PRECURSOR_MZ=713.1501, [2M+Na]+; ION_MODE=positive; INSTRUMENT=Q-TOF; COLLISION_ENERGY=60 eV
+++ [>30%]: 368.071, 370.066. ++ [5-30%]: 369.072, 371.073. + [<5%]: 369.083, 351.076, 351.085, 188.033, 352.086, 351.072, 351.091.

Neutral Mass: 345.0802
Formula: C15H20ClNO4S
